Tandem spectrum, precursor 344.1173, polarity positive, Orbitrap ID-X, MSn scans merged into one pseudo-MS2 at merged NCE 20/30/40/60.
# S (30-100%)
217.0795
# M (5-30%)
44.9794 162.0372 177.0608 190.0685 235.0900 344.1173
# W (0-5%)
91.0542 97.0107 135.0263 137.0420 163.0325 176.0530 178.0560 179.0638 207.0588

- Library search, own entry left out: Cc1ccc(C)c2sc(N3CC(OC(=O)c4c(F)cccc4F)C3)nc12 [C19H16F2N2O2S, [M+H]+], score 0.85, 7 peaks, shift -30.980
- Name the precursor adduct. [M+H]+
- Molecular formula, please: C16H17N5O2S
- Which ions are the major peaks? 235.0900 C12H15N2OS+, 217.0795 C12H13N2S+, 190.0685 C11H12NS+, 179.0638 C9H11N2S+, 163.0325 C8H7N2S+, 162.0372 C9H8NS+
- Index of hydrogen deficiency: 11
- Deduced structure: Cc1ccc(C)c2sc(N3CC(OC(=O)c4cn(C)nn4)C3)nc12
